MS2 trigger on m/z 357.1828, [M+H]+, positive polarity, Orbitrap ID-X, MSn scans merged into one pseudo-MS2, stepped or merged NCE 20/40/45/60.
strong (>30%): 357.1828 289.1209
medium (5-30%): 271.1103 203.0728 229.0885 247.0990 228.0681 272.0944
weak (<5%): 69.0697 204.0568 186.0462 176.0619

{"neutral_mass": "356.1761", "precursor_ion": "C18H22FN6O+", "formula": "C18H21FN6O", "rdbe": "11", "smiles": "OCCNc1nc(NC2CCCC2)nc2c1cnn2-c1ccc(F)cc1"}
